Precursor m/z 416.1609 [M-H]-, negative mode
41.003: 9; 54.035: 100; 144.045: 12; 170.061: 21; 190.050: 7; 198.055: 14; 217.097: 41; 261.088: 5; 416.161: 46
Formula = C24H23N3O4
Fragments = 217.097 C12H13N2O2-, 198.055 C12H8NO2-, 170.061 C11H8NO-
Smiles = COc1ccc(OC)c(-c2cc(C(=O)NCc3ccc(-c4ccoc4)cc3)n(C)n2)c1
Instrument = Orbitrap ID-X, MSn scans merged into one pseudo-MS2
Collision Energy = NCE 20/30/40/60 merged
